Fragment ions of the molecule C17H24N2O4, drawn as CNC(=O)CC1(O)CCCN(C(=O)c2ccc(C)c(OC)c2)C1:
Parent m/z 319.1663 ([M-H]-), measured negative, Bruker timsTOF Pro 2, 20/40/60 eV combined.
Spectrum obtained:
246.115 100 [C14H16NO3-] / 231.090 3 / 230.088 2 / 230.083 2 [C13H12NO3-] / 212.074 2 [C13H10NO2-] / 163.076 2 / 106.042 6 [C7H6O-] / 72.046 8 [C3H6NO-]
